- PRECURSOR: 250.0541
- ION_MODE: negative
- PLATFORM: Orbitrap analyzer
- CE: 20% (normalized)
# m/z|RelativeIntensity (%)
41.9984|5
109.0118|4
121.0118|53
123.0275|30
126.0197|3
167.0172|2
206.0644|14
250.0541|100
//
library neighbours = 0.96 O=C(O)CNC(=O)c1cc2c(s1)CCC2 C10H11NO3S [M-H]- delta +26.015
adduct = [M-H]-
candidate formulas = C12H13NO3S (-0.9 ppm), C6H12F3NO6 (-1.2 ppm), C10H7F2N5O (-2.0 ppm), C6H14N5O2PS (+3.2 ppm); 10 CHNOPSFCl formulas within 5 ppm
formula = C12H13NO3S
diagnostic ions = 41.9984 = cyanate
smiles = O=C(NC1(C(=O)O)CC1)c1cc2c(s1)CCC2
